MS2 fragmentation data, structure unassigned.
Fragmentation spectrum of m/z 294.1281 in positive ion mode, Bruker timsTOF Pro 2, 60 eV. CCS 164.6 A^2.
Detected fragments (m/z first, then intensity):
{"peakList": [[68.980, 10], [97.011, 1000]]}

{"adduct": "[M+H]+", "formula": "C14H19N3O2S", "smiles": "Cc1noc(C(NCc2cccs2)C2CCOCC2)n1"}
